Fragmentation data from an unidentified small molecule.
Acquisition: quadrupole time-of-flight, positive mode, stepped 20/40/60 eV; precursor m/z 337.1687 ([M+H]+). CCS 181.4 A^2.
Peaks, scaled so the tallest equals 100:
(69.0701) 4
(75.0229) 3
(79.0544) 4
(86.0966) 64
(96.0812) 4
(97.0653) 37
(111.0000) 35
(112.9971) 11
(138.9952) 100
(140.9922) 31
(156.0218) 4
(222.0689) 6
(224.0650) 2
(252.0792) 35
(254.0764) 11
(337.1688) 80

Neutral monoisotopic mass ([M+H]+): 337.1687 - 1.0073 = 336.1614 Da
Elemental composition C18H25ClN2O2 (+2.9 ppm, RDBE 7), picked from 43 formulas within 10 ppm.
Fragment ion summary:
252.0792 C13H15ClNO2+, loss of piperidine (C5H11N)
222.0689 C12H13ClNO+, loss of C6H13NO
138.9952 C7H4ClO+, loss of C11H22N2O
111.0000 C6H4Cl+, loss of C12H22N2O2
97.0653 C6H9O+, loss of C12H17ClN2O
96.0812 C6H10N+, loss of C12H16ClNO2
86.0966 C5H12N+, loss of C13H14ClNO2
Structure: O=C(NCC1(N2CCCCC2)CCOCC1)c1ccc(Cl)cc1 (C18H25ClN2O2).
